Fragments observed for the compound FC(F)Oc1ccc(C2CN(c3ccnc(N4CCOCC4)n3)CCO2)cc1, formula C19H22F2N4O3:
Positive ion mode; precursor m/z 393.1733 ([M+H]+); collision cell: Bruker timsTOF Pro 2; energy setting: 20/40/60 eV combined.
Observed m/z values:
m/z	Rel. Int. (%)
93.045	2
120.056	3
135.070	2
136.085	2
163.098	7
207.125	10
210.103	4
211.109	2
278.110	5
303.105	3
317.121	3
322.136	11
349.147	4
393.174	100
CCS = 192.7
